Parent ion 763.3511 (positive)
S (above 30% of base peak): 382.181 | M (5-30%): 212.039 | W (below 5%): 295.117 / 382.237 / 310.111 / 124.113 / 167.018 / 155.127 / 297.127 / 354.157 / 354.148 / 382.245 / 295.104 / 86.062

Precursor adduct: [2M+H]+. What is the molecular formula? C18H27N3O4S. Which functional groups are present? amide, tertiary amine, sulfonamide, benzene ring, morpholine, pyrrolidine. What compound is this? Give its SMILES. Cc1cc(C(=O)N2CCC(N3CCOCC3)C2C)cc(S(N)(=O)=O)c1C. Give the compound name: 2,3-dimethyl-5-[(2R,3R)-2-methyl-3-(morpholin-4-yl)pyrrolidine-1-carbonyl]benzene-1-sulfonamide. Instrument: Bruker timsTOF Pro 2. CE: 20/40/60 eV combined. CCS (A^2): 277.1.
